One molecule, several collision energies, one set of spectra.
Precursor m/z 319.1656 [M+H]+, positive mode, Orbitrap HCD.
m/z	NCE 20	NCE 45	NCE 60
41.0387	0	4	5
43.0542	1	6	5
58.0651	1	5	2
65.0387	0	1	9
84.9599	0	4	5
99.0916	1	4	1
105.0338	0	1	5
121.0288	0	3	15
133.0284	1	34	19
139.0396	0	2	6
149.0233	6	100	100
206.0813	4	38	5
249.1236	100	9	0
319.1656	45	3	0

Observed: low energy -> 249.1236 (C13H17N2O3+) base peak; high energy -> 149.0233 (C8H5O3+) base peak.
- Interpreted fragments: 249.1236 C13H17N2O3+; 206.0813 C11H12NO3+; 149.0233 C8H5O3+; 133.0284 C8H5O2+; 121.0288 C7H5O2+
- What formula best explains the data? C17H22N2O4
- Compound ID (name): 3-[4-(2-methylpropanoyl)-1,4-diazepane-1-carbonyl]benzoic acid
- Structure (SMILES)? CC(C)C(=O)N1CCCN(C(=O)c2cccc(C(=O)O)c2)CC1
